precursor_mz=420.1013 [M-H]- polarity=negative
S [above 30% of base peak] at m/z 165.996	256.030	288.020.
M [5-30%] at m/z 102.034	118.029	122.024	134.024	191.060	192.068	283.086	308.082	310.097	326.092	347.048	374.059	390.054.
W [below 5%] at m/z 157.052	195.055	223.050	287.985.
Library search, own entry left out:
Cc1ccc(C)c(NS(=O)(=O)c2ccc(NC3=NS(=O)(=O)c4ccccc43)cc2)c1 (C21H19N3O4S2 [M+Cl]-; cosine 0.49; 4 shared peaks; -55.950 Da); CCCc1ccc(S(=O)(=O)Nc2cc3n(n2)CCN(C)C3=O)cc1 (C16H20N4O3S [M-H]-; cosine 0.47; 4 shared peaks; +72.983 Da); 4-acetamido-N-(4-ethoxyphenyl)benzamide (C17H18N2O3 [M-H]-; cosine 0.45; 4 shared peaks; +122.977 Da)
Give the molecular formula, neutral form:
C22H19N3O4S
Which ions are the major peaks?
347.048 C19H11N2O3S-; 288.020 C13H8N2O4S-; 256.030 C13H8N2O2S-; 191.060 C13H7N2-; 165.996 C7H4NO2S-; 134.024 C7H4NO2-; 118.029 C7H4NO-; 102.034 C7H4N-
In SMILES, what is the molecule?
CCOc1ccccc1NC(=O)c1cccc(NS(=O)(=O)c2ccc(C#N)cc2)c1
Instrument:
Orbitrap ID-X
CE:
60% (normalized)
